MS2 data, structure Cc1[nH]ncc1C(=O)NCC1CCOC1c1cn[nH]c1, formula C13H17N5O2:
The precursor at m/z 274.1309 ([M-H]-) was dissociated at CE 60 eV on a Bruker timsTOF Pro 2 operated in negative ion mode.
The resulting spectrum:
106.055/100.0
107.064/48.2
137.072/45.2
106.043/16.7
81.044/13.6
78.035/7.8
Collision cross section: 164.9
